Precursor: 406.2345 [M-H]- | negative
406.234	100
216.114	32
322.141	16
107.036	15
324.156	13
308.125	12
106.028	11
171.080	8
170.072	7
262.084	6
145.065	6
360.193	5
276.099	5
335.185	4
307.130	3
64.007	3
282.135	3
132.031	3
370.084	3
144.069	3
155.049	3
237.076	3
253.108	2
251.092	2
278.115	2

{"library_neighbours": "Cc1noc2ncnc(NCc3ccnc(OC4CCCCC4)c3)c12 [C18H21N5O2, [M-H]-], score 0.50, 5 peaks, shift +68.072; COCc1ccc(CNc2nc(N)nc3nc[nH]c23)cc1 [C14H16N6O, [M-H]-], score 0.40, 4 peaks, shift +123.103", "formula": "C22H29N7O", "precursor_ion": "C22H28N7O-", "fragments": "360.193 C20H22N7-; 324.156 C16H18N7O-; 322.141 C16H16N7O-; 308.125 C15H14N7O-; 307.130 C16H15N6O-; 276.099 C14H10N7-; 262.084 C13H8N7-", "class": "Oxazinanes / Morpholines", "smiles": "Cc1cc(N2CCOCC2)ccc1Nc1nc(NC2CCCCC2)c2[nH]cnc2n1", "instrument": "Orbitrap ID-X, MSn scans merged into one pseudo-MS2", "collision_energy": "NCE 20/40/60 merged"}
